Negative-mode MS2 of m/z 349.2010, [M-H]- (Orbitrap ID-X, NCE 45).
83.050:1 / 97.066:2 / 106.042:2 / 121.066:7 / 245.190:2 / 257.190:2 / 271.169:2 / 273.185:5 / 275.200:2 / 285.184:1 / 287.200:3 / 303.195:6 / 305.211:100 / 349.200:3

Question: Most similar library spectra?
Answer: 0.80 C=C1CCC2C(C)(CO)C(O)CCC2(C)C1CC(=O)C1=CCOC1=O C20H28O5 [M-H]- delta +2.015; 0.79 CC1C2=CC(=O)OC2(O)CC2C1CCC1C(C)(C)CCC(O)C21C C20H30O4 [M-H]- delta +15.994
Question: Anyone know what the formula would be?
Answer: C20H30O5
Question: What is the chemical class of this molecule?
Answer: Organoheterocyclic compounds / Naphthofurans
Question: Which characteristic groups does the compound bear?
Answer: lactone; alcohol
Question: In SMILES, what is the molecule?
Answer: CC1C2=CC(=O)OC2(O)CC2C1C(O)CC1C(C)(CO)CCCC21C
